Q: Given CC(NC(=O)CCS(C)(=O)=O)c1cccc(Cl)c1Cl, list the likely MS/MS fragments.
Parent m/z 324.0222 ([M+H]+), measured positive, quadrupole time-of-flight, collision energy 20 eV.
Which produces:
# Tall [>30%]
135.0114, 152.0381, 172.9925
# Short [<5%]
73.0286, 117.0006, 137.0157
